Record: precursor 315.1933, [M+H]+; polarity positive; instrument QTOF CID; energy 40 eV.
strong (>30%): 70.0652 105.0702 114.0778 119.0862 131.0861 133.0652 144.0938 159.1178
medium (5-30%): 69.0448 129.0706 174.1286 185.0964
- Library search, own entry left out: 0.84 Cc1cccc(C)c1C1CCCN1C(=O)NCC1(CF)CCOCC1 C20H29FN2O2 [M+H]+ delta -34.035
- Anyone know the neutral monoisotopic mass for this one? 314.1855
- Based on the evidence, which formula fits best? C16H22N6O
- Report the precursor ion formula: C16H23N6O+
- Write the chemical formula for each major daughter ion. 159.1178 C12H15+, 114.0778 C3H8N5+, 70.0652 C4H8N+
- Are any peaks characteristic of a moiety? 70.0652 = pyrrolinium (proline/pyrrolidine immonium)
- How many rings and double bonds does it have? 9
- Functional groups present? urea, benzene ring, pyrrolidine
- Structure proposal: Cc1cccc(C)c1C1CCCN1C(=O)NCc1nnn(C)n1
